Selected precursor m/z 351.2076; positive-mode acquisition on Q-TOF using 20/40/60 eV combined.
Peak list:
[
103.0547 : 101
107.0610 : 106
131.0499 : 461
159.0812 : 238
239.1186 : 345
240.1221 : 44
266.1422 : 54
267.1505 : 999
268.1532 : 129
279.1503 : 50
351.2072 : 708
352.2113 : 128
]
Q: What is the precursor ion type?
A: [M+H]+
Q: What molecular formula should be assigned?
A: C22H26N2O2
Q: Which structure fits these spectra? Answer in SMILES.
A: O=C(Nc1ccc(NC2CCOCC2)cc1)c1ccc(C2CCC2)cc1
